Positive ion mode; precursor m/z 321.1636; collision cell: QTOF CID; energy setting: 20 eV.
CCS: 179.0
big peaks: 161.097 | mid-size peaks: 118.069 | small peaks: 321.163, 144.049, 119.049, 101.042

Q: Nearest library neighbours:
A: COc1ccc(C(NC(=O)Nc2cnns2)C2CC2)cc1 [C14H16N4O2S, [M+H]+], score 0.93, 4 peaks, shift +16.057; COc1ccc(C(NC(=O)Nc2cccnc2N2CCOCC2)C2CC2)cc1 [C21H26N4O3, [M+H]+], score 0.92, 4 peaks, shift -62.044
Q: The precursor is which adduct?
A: [M+H]+
Q: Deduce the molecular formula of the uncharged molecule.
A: C17H24N2O2S
Q: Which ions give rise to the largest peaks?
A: 161.097 C11H13O+, 118.069 C5H12NS+, 101.042 C5H9S+
Q: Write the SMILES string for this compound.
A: CC1(C)CC(NC(=O)NC2CCSCC2)c2ccccc2O1
Q: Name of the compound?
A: 3-(2,2-dimethyl-3,4-dihydro-2H-1-benzopyran-4-yl)-1-(thian-4-yl)urea
